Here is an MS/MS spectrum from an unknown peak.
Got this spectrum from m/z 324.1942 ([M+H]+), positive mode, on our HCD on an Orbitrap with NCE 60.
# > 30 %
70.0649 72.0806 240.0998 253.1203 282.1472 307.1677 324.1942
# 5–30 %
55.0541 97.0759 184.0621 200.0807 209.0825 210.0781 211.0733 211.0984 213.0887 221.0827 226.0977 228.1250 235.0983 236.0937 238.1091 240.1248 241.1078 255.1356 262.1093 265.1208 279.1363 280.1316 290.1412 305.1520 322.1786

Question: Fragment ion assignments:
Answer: 282.1472 C14H16N7+, 253.1203 C13H13N6+, 72.0806 C4H10N+
Question: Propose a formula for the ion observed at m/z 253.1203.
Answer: C13H13N6+
Question: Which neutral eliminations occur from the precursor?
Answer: C4H9N (pyrrolidine) to 253.1203
Question: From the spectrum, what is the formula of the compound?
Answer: C17H21N7
Question: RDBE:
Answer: 11
Question: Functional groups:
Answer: nitrile, pyridine, pyrrolidine
Question: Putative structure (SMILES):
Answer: N#Cc1c(N2CCCC2)nc(N)c2c(N)nc(N3CCCC3)cc12
